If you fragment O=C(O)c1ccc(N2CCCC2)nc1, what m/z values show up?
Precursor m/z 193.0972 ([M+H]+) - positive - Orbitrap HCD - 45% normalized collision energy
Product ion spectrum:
Peak m/z|Rel. Int.|assignment
55.054|9|C4H7+
133.040|7|C7H5N2O+
139.050|6|C6H7N2O2+
147.092|4|C9H11N2+
151.050|100|C7H7N2O2+
191.081|37|
193.097|41|C10H13N2O2+
